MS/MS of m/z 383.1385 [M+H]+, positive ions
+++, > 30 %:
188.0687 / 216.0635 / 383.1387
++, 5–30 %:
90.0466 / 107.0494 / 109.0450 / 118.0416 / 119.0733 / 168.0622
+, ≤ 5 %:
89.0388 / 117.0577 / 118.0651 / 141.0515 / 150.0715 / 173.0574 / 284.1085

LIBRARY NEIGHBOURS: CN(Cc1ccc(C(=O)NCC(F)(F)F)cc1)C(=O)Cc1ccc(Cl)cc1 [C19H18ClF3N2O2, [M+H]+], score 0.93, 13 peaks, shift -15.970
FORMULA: C19H18F4N2O2
DIAGNOSTIC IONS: 109.0450 = fluorobenzyl
SMILES: CN(Cc1ccc(C(=O)NCC(F)(F)F)cc1)C(=O)Cc1ccccc1F
INSTRUMENT: Bruker timsTOF Pro 2
COLLISION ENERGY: 20/40/60 eV combined
CCS: 193.6
